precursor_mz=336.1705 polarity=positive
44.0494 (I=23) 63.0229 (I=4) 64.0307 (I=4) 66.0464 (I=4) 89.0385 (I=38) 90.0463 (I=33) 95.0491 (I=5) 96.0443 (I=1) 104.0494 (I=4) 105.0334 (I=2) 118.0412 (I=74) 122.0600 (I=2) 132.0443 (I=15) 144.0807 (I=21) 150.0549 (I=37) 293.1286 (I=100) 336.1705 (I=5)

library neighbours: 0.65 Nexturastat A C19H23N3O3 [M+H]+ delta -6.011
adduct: [M+H]+
neutral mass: 335.1634
candidate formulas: C20H21N3O2 (-0.5 ppm), C13H26F4NO2P (-1.5 ppm), C15H21F4N3O (+3.4 ppm), C9H23F2N5O6 (+4.7 ppm); 19 CHNOPSFCl formulas within 5 ppm
formula: C20H21N3O2
precursor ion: C20H22N3O2+
rdbe: 12
class: Organoheterocyclic compounds > Indoles and derivatives > N-alkylindoles
name: Tubastatin A
smiles: CN1CCc2c(c3ccccc3n2Cc2ccc(C(=O)NO)cc2)C1
instrument: Orbitrap ID-X, MSn scans merged into one pseudo-MS2
collision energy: stepped or merged NCE 15/20/40/60
